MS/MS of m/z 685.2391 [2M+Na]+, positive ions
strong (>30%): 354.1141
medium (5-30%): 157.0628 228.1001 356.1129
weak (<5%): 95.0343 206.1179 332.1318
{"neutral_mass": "331.1242", "formula": "C18H21NO3S", "fragments": "354.1141 C18H21NNaO3S+; 228.1001 C12H15NNaO2+; 157.0628 C9H10NaO+", "smiles": "Cc1ccc(C)c(OCC(=O)NCCS(=O)c2ccccc2)c1", "instrument": "Bruker timsTOF Pro 2", "collision_energy": "stepped 20/40/60 eV", "ccs": "267.6"}
